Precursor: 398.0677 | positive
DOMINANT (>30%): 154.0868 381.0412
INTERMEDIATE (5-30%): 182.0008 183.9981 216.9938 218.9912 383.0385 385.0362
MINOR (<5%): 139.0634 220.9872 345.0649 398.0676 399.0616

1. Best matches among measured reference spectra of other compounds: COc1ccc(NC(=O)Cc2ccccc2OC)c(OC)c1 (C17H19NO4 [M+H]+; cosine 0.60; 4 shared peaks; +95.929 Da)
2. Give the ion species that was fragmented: [M+H]+
3. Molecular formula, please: C17H17Cl2N3O4
4. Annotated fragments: 381.0412 C17H15Cl2N2O4+; 216.9938 C8H7Cl2N2O+; 154.0868 C8H12NO2+
5. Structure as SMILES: COc1ccc(OC)c(NC(=O)CNc2cc(C(N)=O)c(Cl)cc2Cl)c1
6. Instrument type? Bruker timsTOF Pro 2
7. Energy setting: 20 eV
8. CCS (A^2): 187.2
